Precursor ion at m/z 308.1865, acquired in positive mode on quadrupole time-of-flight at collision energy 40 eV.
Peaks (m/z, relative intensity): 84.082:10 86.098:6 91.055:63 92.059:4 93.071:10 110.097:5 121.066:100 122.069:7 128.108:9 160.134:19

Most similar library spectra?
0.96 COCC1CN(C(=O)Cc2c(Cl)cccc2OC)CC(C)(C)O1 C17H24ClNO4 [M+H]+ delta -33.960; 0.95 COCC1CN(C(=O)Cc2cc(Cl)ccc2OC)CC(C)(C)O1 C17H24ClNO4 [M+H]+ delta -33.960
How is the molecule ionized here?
[M+H]+
Determine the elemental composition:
C17H25NO4
Diagnostic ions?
91.055 = benzyl/tropylium
What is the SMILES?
COCC1CN(C(=O)Cc2ccccc2OC)CC(C)(C)O1
